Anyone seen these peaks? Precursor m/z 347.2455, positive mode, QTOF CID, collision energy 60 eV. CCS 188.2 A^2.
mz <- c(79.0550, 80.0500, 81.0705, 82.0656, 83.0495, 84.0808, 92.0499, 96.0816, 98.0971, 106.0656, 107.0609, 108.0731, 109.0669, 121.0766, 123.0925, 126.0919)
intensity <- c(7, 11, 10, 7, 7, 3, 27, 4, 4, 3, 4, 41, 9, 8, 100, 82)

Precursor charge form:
[M+H]+
Formulas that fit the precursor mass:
C19H30N4O2 (+3.9 ppm), C9H28F2N10O2 (+5.0 ppm), C14H28F2N8 (-6.6 ppm), C14H30F4N4O (+7.7 ppm); 16 CHNOPSFCl formulas within 10 ppm
Q: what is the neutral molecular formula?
C19H30N4O2
Deduce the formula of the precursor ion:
C19H31N4O2+
What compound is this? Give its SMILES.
Cc1ccc(N(C)C(=O)CC2CCCN(C(=O)NCC(C)C)C2)nc1
Name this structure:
3-{[methyl(5-methylpyridin-2-yl)carbamoyl]methyl}-N-(2-methylpropyl)piperidine-1-carboxamide
